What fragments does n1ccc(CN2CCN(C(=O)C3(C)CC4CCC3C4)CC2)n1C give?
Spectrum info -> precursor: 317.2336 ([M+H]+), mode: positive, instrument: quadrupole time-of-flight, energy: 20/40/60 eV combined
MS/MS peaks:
67.0548 9 C5H7+
81.0703 2 C6H9+
95.0607 8 C5H7N2+
109.1017 100 C8H13+
137.0965 5 C9H13O+
317.2338 9 C18H29N4O+
